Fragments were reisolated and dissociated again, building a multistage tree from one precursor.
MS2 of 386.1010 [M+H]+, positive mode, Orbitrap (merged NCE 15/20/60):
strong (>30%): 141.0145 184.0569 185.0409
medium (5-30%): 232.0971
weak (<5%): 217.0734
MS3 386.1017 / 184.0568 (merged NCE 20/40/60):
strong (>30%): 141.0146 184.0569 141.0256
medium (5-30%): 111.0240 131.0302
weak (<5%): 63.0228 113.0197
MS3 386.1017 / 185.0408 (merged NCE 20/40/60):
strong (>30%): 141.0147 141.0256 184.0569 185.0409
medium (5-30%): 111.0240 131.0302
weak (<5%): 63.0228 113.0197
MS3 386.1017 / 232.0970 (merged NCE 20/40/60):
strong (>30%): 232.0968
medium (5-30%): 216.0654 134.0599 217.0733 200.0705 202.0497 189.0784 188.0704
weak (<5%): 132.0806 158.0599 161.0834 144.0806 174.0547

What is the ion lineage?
C18H16F4NO4+, minus C9H8F2O3 gives C9H8F2NO+
C18H16F4NO4+, minus C9H9F2NO2 gives C9H7F2O2+
Question: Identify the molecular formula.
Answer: C18H15F4NO4
Question: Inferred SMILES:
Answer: O=C(NCCOCCOC(=O)c1ccc(F)c(F)c1)c1ccc(F)c(F)c1
